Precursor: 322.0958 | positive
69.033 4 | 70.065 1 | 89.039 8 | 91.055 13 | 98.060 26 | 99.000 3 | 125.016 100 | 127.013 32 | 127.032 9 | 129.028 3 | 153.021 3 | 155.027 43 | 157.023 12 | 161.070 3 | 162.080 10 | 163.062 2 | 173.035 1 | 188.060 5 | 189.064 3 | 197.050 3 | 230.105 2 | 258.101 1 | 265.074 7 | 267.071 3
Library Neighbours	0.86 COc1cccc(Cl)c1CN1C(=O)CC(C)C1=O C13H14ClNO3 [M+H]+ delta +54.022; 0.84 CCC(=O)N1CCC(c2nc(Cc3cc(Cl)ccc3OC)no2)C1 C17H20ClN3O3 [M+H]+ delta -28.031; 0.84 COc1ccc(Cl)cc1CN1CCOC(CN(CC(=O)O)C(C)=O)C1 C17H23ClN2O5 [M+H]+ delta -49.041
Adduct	[M+H]+
Candidate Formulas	C10H13F2N5O5 (+0.2 ppm), C7H18Cl2FN7O2 (+0.7 ppm), C15H16ClN3O3 (+1.6 ppm), C16H19NO2S2 (+8.7 ppm); 68 CHNOPSFCl formulas within 10 ppm
Formula	C15H16ClN3O3
Fragments	265.074 C13H14ClN2O2+; 155.027 C8H8ClO+; 127.032 C7H8Cl+; 125.016 C7H6Cl+; 98.060 C5H8NO+; 91.055 C7H7+; 89.039 C7H5+; 69.033 C4H5O+
Smiles	COc1ccc(Cl)cc1Cc1noc(C2(C)CNC(=O)C2)n1
Instrument	Bruker timsTOF Pro 2
Collision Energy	40 eV
Ccs	170.6
